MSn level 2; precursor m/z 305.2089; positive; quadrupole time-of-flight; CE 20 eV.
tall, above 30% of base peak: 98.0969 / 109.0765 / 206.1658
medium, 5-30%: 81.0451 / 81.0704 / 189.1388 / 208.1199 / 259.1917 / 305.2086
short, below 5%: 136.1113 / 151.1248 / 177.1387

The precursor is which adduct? [M+H]+. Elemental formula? C15H24N6O. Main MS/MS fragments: 206.1658 C12H20N3+; 189.1388 C12H17N2+; 177.1387 C11H17N2+; 109.0765 C6H9N2+; 98.0969 C6H12N+; 81.0704 C6H9+; 81.0451 C4H5N2+. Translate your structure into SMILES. CCn1nccc1CNC1CCCCC1n1cc(CO)nn1.
